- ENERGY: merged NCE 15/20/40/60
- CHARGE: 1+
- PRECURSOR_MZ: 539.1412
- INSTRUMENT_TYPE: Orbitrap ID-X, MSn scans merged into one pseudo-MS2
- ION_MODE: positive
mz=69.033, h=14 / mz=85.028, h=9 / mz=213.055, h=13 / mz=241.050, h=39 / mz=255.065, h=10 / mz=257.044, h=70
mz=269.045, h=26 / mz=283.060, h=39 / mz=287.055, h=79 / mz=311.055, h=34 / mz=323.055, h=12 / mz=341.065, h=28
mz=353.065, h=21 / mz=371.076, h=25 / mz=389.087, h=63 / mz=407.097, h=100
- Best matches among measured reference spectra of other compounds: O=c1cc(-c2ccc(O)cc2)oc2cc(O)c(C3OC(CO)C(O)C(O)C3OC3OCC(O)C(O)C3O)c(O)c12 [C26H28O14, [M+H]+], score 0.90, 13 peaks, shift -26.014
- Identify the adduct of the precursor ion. [M+H]+
- Formulas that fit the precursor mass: C31H26ClF3OS (-1.1 ppm), C13H28ClF4N6O8P (+1.6 ppm), C24H26O14 (+3.1 ppm), C27H28ClN4O2PS (-3.7 ppm); 320 CHNOPSFCl formulas within 5 ppm
- What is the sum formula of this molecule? C24H26O14
- Total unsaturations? 12
- Into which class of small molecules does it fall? Organoheterocyclic compounds > Benzopyrans
- What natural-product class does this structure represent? Shikimates and Phenylpropanoids; Xanthones
- Name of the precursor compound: Sibiricaxanthone B
- Structure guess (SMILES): O=c1c2cc(O)ccc2oc2cc(O)c(C3OC(CO)C(O)C(O)C3OC3OCC(O)(CO)C3O)c(O)c12
- Organism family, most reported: Polygalaceae
